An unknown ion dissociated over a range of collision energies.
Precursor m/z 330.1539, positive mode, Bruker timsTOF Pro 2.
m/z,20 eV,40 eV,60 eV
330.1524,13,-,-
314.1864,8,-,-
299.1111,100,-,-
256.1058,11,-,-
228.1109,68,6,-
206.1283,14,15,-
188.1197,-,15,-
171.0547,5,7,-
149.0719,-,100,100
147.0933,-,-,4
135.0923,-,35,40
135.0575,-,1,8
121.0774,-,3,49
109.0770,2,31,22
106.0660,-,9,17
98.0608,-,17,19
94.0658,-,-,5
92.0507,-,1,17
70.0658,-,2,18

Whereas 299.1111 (C13H16N4NaO3+) is the most intense fragment under gentle conditions, 149.0719 (C8H9N2O+) prevails under harsh ones.
1. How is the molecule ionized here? [M+Na]+
2. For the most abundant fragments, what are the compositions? 299.1111 C13H16N4NaO3+; 256.1058 C12H15N3NaO2+; 228.1109 C11H15N3NaO+; 206.1283 C11H16N3O+; 188.1197 C11H14N3+; 149.0719 C8H9N2O+; 121.0774 C7H9N2+; 109.0770 C6H9N2+
3. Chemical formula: C14H21N5O3
4. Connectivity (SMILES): CNC(=O)NC(=O)C(C)N(C)CC(=O)Nc1cccc(C)n1
